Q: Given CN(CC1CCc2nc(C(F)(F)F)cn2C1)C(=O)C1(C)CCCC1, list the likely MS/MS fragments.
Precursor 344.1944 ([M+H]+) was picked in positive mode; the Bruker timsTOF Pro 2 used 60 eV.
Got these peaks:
83.086|100 [C6H11+]  132.069|2  143.042|4 [C6H5F2N2+]  149.032|8 [C5H4F3N2+]  150.040|2 [C5H5F3N2+]  155.042|3 [C7H5F2N2+]  163.048|3 [C6H6F3N2+]  163.067|6 [C9H8FN2+]  168.050|9 [C8H6F2N2+]  175.048|2 [C7H6F3N2+]  181.057|2 [C9H7F2N2+]  183.074|32  187.048|3 [C8H6F3N2+]  189.064|6 [C8H8F3N2+]  201.084|6  203.080|18 [C9H10F3N2+]  221.090|10
